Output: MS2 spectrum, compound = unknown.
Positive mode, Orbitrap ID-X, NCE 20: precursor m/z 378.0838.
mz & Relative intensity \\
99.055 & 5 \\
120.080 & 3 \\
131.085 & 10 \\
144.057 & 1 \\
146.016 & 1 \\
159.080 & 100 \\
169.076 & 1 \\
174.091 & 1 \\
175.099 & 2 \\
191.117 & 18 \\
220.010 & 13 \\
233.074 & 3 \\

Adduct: [M+H]+
Neutral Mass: 377.0765
Fragments: 233.074 C12H13N2OS+, 220.010 C7H8ClFN3S+, 191.117 C11H15N2O+, 159.080 C11H11O+, 131.085 C10H11+, 99.055 C4H7N2O+
Formula: C18H17ClFN3OS
Smiles: Cc1ccc(C2CC2C(=O)NNC(=S)Nc2ccc(F)c(Cl)c2)cc1
